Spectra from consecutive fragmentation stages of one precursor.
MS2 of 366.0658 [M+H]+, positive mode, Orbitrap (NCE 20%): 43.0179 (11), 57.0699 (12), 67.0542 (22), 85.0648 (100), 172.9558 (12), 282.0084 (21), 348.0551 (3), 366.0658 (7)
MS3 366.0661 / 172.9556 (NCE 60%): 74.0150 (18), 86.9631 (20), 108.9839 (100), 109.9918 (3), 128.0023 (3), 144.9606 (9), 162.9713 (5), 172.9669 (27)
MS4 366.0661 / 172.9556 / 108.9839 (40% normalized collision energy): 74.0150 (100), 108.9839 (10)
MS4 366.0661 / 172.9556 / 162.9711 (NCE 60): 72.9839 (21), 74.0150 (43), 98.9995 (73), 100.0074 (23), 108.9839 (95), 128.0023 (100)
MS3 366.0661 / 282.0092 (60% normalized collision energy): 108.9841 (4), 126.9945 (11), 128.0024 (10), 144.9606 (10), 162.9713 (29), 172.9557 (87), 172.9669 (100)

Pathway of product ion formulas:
C18H18Cl2NO3+, minus C11H15NO2 gives C7H3Cl2O+, minus CHClO gives C6H2Cl+
C18H18Cl2NO3+, minus C5H8O gives C13H10Cl2NO2+
Formula: C18H17Cl2NO3
Smiles: O=C(Nc1ccccc1OCC1CCCO1)c1cc(Cl)cc(Cl)c1
